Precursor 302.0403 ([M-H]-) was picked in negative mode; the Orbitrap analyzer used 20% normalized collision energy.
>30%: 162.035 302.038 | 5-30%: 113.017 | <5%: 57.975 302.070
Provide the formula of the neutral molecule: C14H10FN3O2S
Proposed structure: Cc1cnc(NC(=O)c2c[nH]c3c(F)cccc3c2=O)s1
